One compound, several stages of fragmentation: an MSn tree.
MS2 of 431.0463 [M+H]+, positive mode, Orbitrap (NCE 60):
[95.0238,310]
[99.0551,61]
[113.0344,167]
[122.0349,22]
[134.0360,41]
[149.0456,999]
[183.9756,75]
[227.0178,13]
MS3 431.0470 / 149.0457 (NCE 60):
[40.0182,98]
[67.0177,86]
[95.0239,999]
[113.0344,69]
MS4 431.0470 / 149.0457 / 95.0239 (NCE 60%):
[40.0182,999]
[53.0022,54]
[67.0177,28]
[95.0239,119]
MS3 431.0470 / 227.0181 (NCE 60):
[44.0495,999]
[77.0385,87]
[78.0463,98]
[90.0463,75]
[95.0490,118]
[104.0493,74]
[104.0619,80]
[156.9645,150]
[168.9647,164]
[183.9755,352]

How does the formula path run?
C17H16BrN6O3+, minus C11H11BrN2O2 gives C6H5N4O+, minus C2H2N2 gives C4H3N2O+
C17H16BrN6O3+, minus C8H4N4O3 gives C9H12BrN2+
- Neutral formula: C17H15BrN6O3
- Which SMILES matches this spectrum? O=C(Cn1ncn2nccc2c1=O)N1CCNC(=O)C1c1ccccc1Br
